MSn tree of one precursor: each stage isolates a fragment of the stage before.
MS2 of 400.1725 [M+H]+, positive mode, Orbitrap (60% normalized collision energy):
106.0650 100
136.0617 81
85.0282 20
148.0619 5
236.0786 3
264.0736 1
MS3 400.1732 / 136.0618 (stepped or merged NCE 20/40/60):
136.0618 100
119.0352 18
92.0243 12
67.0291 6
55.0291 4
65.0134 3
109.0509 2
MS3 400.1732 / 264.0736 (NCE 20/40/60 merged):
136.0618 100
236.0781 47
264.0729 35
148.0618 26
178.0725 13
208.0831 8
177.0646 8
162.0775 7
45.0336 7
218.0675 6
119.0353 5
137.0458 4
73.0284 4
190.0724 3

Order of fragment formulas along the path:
C18H22N7O4+, minus C13H16N2O4 gives C5H6N5+
C18H22N7O4+, minus C8H12N2 gives C10H10N5O4+
Question: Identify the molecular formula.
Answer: C18H21N7O4
Question: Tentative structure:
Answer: CNC(=O)C1OC(n2cnc3c(NCc4ccc(N)cc4)ncnc32)C(O)C1O
Question: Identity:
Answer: Ab-meca
